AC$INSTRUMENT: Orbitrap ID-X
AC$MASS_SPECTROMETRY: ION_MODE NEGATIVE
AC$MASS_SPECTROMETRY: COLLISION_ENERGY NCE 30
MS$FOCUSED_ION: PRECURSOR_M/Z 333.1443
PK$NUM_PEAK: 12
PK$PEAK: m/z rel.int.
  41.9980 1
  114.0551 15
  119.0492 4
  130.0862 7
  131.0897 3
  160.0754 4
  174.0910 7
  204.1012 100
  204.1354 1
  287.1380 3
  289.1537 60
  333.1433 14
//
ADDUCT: [M-H]-
PRECURSOR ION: C17H21N2O5-
FRAGMENTS: 289.1537 C16H21N2O3-; 204.1012 C12H14NO2-; 174.0910 C11H12NO-; 160.0754 C10H10NO-; 130.0862 C6H12NO2-; 119.0492 C8H7O-; 114.0551 C5H8NO2-
FORMULA: C17H22N2O5
RDBE: 8
GROUPS: carboxylic acid; amide; benzene ring
SMILES: CCC(NC(=O)c1ccc(CNC(=O)C2CCCO2)cc1)C(=O)O
